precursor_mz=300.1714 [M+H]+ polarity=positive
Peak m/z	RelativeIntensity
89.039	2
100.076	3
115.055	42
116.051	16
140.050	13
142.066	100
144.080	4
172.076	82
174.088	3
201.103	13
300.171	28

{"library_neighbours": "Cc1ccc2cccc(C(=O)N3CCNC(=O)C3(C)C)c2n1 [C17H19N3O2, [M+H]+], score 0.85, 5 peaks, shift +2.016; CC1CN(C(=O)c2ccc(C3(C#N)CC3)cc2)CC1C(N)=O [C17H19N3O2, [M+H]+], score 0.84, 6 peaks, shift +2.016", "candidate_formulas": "C10H21N9S (+0.2 ppm), C12H24F3N3S (-0.6 ppm), C17H21N3O2 (+2.5 ppm), C12H22ClN7 (+5.4 ppm), C13H27ClFNO3 (-7.4 ppm); 22 CHNOPSFCl formulas within 10 ppm", "formula": "C17H21N3O2", "precursor_ion": "C17H22N3O2+", "fragments": "201.103 C12H13N2O+; 172.076 C11H10NO+; 142.066 C10H8N+; 140.050 C10H6N+; 116.051 C8H6N+", "rdbe": "9", "smiles": "COc1nc2ccccc2cc1CNCC1CCCNC1=O", "name": "3-({[(2-methoxyquinolin-3-yl)methyl]amino}methyl)piperidin-2-one", "instrument": "Bruker timsTOF Pro 2", "collision_energy": "stepped 20/40/60 eV", "ccs": "175.8"}
